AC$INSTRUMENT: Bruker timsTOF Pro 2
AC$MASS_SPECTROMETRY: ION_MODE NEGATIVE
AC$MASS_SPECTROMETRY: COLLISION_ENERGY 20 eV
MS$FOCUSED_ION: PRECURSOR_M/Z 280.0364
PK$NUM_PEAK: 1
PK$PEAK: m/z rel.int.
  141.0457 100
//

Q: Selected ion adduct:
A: [M-H]-
Q: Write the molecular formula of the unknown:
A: C12H9F2N3OS
Q: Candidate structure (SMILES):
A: FC(F)CSc1nnc(-c2c[nH]c3ccccc23)o1
Q: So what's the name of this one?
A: 3-{5-[(2,2-difluoroethyl)sulfanyl]-1,3,4-oxadiazol-2-yl}-1H-indole
